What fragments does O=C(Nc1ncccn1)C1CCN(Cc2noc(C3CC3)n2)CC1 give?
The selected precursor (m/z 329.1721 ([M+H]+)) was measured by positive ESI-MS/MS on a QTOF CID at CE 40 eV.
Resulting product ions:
minor (0-5%): 94.066 [C6H8N+], 234.124 [C12H16N3O2+] | moderate (5-30%): 84.081 [C5H10N+], 108.056 [C5H6N3+], 112.076 [C6H10NO+], 176.083 [C9H10N3O+], 188.082 [C10H10N3O+] | major (30-100%): 96.081 [C6H10N+], 124.076 [C7H10NO+], 219.125 [C11H15N4O+]
